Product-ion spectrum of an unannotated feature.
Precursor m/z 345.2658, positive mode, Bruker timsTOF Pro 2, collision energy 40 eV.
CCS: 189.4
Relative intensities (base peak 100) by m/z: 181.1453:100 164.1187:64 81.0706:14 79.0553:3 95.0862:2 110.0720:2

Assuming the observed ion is [M+H]+, M is 345.2658 - 1.0073 = 344.2585 Da.
10 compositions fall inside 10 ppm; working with C20H32N4O (+2.6 ppm; RDBE 7).
Annotated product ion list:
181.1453 C9H17N4+, loss of C11H16O
164.1187 C9H14N3+, loss of C11H19NO
81.0706 C6H9+, loss of C14H24N4O
79.0553 C6H7+, loss of C14H26N4O
Here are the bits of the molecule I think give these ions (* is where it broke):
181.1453 *N1CCC(Cc2nncn2C)CC1
164.1187 *CCC(CC*)Cc1nncn1C
Confirmed: Cn1cnnc1CC1CCN(C(=O)CC(C2CCC2)C2CCC2)CC1 (C20H32N4O).
